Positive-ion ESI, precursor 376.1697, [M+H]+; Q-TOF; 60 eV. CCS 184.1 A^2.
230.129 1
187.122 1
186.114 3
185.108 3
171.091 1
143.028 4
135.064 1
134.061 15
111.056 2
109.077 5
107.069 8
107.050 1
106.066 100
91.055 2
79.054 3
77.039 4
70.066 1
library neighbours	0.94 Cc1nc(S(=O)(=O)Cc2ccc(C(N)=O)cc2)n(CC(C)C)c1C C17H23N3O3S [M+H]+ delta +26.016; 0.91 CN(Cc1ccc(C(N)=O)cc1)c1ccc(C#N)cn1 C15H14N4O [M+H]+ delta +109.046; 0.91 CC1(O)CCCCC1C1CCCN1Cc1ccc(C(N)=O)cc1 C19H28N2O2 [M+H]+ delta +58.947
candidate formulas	C19H25N3O3S (+2.0 ppm), C24H22FNO2 (-2.8 ppm), C12H28ClFN5O3P (+5.8 ppm); 81 CHNOPSFCl formulas within 10 ppm
formula	C19H25N3O3S
fragments	134.061 C8H8NO+; 109.077 C6H9N2+; 106.066 C7H8N+
diagnostic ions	91.055 = benzyl/tropylium, 77.039 = phenyl
rdbe	9
smiles	Cc1nc(S(=O)(=O)Cc2ccc(C(N)=O)cc2)n(C2CCCCC2)c1C
name	4-{[(1-cyclohexyl-4,5-dimethyl-1H-imidazol-2-yl)sulfonyl]methyl}benzamide
